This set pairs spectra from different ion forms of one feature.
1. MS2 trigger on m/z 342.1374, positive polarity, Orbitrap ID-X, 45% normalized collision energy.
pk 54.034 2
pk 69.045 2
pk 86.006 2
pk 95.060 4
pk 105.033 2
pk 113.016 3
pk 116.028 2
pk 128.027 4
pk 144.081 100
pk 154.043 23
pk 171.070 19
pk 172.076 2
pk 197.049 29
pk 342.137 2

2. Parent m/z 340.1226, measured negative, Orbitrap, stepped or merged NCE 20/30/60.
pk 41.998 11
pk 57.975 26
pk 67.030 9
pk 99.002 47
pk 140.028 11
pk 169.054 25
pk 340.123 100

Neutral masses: 341.1301 from 342.1374 as [M+H]+; 341.1299 from 340.1226 as [M-H]-.
Q: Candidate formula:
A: C17H19N5OS
Q: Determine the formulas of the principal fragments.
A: from the [M+H]+ precursor, 197.049 C7H9N4OS+, 171.070 C6H11N4S+, 154.043 C6H8N3S+, 144.081 C10H10N+, 128.027 C4H6N3S+
Q: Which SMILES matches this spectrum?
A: Cc1nnc(N2CC(NC(=O)Cc3cn(C)c4ccccc34)C2)s1
